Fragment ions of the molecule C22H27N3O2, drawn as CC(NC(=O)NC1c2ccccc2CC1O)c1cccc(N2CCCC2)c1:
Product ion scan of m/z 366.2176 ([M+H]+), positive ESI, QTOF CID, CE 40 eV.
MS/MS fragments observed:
174.128 100 <C12H16N+>
133.066 63 <C9H9O+>
217.134 32 <C13H17N2O+>
172.113 7 <C12H14N+>
105.071 6 <C8H9+>
175.087 6 <C10H11N2O+>
132.082 3 <C9H10N+>
